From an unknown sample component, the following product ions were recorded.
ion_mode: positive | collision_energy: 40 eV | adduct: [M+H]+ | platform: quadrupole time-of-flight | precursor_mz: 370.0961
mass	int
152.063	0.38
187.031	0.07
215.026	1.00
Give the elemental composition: C19H16ClN3O3. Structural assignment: C1C(c2ncon2)OCCN1C(=O)c1cc(-c2ccccc2)ccc1Cl. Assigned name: 4-{4-chloro-[1,1'-biphenyl]-3-carbonyl}-2-(1,2,4-oxadiazol-3-yl)morpholine.
